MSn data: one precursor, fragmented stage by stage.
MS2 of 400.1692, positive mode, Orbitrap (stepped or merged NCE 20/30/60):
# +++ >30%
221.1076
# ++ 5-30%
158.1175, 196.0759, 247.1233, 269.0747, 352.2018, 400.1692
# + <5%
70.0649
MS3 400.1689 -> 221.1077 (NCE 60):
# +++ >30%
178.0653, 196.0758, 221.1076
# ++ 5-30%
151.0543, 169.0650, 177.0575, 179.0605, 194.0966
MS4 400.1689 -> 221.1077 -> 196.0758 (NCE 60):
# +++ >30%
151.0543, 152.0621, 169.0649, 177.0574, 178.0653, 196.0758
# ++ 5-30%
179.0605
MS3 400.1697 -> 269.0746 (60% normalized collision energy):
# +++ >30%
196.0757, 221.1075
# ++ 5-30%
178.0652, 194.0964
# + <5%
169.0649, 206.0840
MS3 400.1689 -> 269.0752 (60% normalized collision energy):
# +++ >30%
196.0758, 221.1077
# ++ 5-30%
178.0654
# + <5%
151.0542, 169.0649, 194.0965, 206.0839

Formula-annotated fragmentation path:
C21H26N3O3S+ -(C6H13NO3S)-> C15H13N2+
C21H26N3O3S+ -(C6H13NO2)-> C15H13N2OS+
C21H26N3O3S+ -(C6H13NO2)-> C15H13N2OS+
Ionized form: [M+H]+. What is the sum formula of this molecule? C21H25N3O3S. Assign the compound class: Organoheterocyclic compounds / Benzothiazepines. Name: Quetiapine Sulfoxide. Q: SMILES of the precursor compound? [O-][S+]1c2ccccc2N=C(N2CCN(CCOCCO)CC2)c2ccccc21.
